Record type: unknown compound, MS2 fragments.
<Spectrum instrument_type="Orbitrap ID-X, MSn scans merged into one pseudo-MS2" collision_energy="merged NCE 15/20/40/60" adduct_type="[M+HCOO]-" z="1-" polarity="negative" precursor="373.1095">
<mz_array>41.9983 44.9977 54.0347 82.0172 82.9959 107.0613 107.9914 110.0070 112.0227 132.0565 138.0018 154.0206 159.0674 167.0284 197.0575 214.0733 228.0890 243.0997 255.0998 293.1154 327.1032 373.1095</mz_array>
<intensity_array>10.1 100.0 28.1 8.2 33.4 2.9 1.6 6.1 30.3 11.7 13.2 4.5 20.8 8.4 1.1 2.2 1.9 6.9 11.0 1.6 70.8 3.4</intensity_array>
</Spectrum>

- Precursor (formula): C16H17N6O3S-
- Peak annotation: 327.1032 C15H15N6OS-; 112.0227 C5H6NS-; 82.9959 C4H3S-
- In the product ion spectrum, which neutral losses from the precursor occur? CH2O2 (formic acid from the adduct) to 327.1032
- Do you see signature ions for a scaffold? 41.9983 = cyanate
- Top-ranked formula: C15H16N6OS
- Functional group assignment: urea, thiophene, pyrazole
- Putative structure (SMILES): Cn1nc(-c2cnccn2)cc1CNC(=O)NCc1cccs1
